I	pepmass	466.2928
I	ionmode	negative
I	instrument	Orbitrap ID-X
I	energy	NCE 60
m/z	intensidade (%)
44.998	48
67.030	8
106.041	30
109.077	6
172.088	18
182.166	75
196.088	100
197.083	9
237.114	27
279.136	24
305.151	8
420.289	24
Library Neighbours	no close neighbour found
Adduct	[M+HCOO]-
Formula	C24H35N7
Class	Aminoquinolines and derivatives
Smiles	c12cc(Nc3cc(C)nc(NC(C)CCCN(CC)CC)n3)ccc1nc(C)cc2N
